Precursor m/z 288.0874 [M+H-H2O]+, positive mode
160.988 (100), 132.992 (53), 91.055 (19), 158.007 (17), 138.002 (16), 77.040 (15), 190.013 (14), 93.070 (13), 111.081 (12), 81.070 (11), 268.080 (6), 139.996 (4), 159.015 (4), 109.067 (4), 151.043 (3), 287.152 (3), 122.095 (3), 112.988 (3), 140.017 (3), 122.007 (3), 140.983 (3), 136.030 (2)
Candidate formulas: C8H21ClFN5S2 (-1.3 ppm), C13H17F2NO3S (+3.2 ppm), C12H20Cl2F3N (-5.9 ppm); 44 CHNOPSFCl formulas within 10 ppm. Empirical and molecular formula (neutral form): C13H17F2NO3S. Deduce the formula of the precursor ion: C13H16F2NO2S+. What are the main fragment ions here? 160.988 C6H3F2OS+, 158.007 C6H5FNOS+, 132.992 C5H3F2S+. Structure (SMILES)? O=C(NCCC1(O)CCOCC1)c1ccsc1C(F)F. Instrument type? Bruker timsTOF Pro 2. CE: stepped 20/40/60 eV. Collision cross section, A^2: 164.8.
